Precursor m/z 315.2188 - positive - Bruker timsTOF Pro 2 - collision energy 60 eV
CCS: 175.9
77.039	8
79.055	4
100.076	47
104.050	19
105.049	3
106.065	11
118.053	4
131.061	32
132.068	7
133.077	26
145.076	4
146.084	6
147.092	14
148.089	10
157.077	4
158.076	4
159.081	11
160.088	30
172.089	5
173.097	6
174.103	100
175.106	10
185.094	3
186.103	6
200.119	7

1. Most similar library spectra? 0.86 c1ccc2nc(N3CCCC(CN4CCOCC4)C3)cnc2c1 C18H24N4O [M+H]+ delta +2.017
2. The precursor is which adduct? [M+H]+
3. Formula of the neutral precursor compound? C18H26N4O
4. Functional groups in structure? tertiary amine; nitrile; pyridine; piperidine; morpholine
5. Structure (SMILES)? Cc1cc(C)c(C#N)c(N2CCCC(CN3CCOCC3)C2)n1
